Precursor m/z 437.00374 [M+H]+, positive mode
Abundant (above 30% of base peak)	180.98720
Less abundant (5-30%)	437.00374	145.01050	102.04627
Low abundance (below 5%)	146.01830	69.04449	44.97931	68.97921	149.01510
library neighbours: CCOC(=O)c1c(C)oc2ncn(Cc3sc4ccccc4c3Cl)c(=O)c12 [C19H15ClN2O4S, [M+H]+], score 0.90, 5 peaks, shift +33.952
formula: C20H15Cl3N2OS
fragments: 180.98720 C9H6ClS+, 146.01830 C9H6S+, 145.01050 C9H5S+, 69.04449 C3H5N2+
smiles: Clc1ccc(C(Cn2ccnc2)OCc2csc3c(Cl)cccc23)c(Cl)c1
name: Sertaconazole
instrument: Orbitrap ID-X, MSn scans merged into one pseudo-MS2
collision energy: NCE 20/40/45/60 merged
